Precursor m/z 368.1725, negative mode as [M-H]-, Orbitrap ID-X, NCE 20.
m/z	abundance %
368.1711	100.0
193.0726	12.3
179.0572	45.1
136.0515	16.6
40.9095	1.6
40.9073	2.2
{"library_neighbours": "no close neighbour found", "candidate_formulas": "C11H24F5N5O3 (-0.4 ppm), C19H23N5O3 (-0.8 ppm), C16H24FN5O4 (-3.9 ppm), C12H28FN7OS2 (+4.6 ppm); 25 CHNOPSFCl formulas within 5 ppm", "formula": "C19H23N5O3", "precursor_ion": "C19H22N5O3-", "groups": "amide; benzene ring; imidazole; pyrimidine", "smiles": "CCC(C)c1ccc(NC(=O)Cn2cnc3c2c(=O)n(C)c(=O)n3C)cc1"}
